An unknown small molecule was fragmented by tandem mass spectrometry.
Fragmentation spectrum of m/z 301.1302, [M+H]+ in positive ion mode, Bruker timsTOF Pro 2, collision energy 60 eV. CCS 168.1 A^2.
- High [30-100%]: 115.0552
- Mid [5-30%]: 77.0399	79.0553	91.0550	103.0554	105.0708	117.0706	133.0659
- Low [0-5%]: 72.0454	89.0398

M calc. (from [M+H]+): 301.1302 - 1.0073 = 300.1229 Da
My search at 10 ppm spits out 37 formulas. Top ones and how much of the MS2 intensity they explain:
C12H17FN4O4 -1.5 ppm, 100%
C15H16N4O3 +2.3 ppm, 100%
C13H21N2O4P -3.2 ppm, 100%
Fragment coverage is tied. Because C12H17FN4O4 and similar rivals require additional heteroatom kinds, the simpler C15H16N4O3 is chosen (+2.3 ppm; RDBE 10).
Peak-by-peak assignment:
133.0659 C9H9O+, loss of C6H8N4O2
117.0706 C9H9+, loss of C6H8N4O3
115.0552 C9H7+, loss of C6H10N4O3
105.0708 C8H9+, loss of C7H8N4O3
91.0550 C7H7+, loss of C8H10N4O3; benzyl/tropylium
Parts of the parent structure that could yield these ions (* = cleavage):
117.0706 *C1CC(*)c2ccccc21
115.0552 *C1CC(*)c2ccccc21
The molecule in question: 3-[3-(1H-1,2,3-triazol-1-yl)propanamido]-2,3-dihydro-1H-indene-1-carboxylic acid (C15H16N4O3), SMILES C(Cn1ccnn1)C(=O)NC1CC(C(=O)O)c2ccccc21.
